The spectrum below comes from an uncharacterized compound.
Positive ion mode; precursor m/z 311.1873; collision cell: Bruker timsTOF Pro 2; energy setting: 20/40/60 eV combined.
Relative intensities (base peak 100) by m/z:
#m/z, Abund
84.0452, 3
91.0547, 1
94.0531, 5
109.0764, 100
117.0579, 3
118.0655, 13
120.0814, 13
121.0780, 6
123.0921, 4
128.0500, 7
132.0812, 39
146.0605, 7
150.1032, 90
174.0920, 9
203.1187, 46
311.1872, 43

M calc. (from [M+H]+): 311.1873 - 1.0073 = 310.1800 Da
Exam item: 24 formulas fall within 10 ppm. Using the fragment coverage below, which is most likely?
C15H23FN4O2 -1.5 ppm, 97%
C18H22N4O +2.1 ppm, 97%
C15H26N4OS -8.7 ppm, 95%
Fragment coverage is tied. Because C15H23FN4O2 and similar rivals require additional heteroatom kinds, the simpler C18H22N4O is chosen (+2.1 ppm; RDBE 10).
Assigned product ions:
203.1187 C12H15N2O+, loss of C6H8N2
174.0920 C11H12NO+, loss of C7H11N3
150.1032 C8H12N3+, loss of C10H11NO
132.0812 C9H10N+, loss of C9H13N3O
120.0814 C8H10N+, loss of C10H13N3O
118.0655 C8H8N+, loss of C10H15N3O
109.0764 C6H9N2+, loss of C12H14N2O
Cleavage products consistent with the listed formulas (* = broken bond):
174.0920 *CCC(=O)N1CCc2ccccc21
150.1032 *CN1CCc2c(ncn2C)C1
120.0814 *N1CCc2ccccc21
118.0655 *N1CCc2ccccc21
All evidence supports C18H22N4O with the connectivity Cn1cnc2c1CCN(CCC(=O)N1CCc3ccccc31)C2.
